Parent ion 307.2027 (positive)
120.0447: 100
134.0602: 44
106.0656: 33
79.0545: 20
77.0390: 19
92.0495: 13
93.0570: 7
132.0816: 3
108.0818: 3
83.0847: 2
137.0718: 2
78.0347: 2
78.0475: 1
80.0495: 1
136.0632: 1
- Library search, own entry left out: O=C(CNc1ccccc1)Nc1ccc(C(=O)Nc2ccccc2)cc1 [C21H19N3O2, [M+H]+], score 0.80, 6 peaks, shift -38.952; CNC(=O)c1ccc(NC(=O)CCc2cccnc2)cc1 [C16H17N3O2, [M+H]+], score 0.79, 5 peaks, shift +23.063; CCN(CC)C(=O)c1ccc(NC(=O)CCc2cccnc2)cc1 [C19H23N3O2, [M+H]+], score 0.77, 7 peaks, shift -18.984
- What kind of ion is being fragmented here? [M+H]+
- exact_mass_neutral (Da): 306.1943
- Formula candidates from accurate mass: C14H27FN2O4 (-0.2 ppm), C17H26N2O3 (+3.5 ppm), C15H28F2N2S (+4.2 ppm); 15 CHNOPSFCl formulas within 10 ppm
- Formula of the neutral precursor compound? C17H26N2O3
- Which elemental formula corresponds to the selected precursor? C17H27N2O3+
- Main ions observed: 134.0602 C8H8NO+, 120.0447 C7H6NO+, 106.0656 C7H8N+
- Identify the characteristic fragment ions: 77.0390 = phenyl
- Enter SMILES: CN(c1ccc(C(=O)NC(CO)CO)cc1)C1CCCCC1
- Putative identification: 4-[cyclohexyl(methyl)amino]-N-(1,3-dihydroxypropan-2-yl)benzamide
- Which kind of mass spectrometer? Bruker timsTOF Pro 2
- CE: 60 eV
